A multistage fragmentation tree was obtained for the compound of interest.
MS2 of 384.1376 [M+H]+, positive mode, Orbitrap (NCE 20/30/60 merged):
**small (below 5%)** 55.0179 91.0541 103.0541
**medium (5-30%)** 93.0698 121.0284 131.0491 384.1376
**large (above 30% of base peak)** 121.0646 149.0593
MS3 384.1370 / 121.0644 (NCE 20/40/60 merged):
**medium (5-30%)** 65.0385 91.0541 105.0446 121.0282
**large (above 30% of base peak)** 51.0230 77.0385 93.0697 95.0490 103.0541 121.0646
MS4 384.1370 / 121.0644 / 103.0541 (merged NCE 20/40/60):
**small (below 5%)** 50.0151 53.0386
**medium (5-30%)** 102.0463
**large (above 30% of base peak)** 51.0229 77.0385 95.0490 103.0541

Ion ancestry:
C20H22N3O3S+, minus C12H13N3O2S gives C8H9O+, minus H2O gives C8H7+
formula: C20H21N3O3S
smiles: c1(-c2nnc(C3CCN(C(=O)c4ccccc4OCC)CC3)o2)ccsc1
